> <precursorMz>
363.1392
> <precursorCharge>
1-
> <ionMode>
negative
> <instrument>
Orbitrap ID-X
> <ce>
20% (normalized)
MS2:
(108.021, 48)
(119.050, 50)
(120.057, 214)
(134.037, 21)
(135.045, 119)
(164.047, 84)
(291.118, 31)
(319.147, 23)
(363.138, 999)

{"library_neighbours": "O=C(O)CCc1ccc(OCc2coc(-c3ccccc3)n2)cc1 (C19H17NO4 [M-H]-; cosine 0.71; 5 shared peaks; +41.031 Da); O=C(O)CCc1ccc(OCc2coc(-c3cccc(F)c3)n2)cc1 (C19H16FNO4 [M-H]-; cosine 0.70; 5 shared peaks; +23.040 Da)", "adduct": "[M-H]-", "neutral_mass": "364.1475", "formula": "C23H21FO3", "fragments": "164.047 C9H8O3-; 135.045 C8H7O2-; 120.057 C8H8O-; 119.050 C8H7O-", "groups": "carboxylic acid; benzene ring; aryl fluoride", "smiles": "Cc1ccc(-c2ccc(F)cc2COc2ccc(CCC(=O)O)cc2)cc1"}
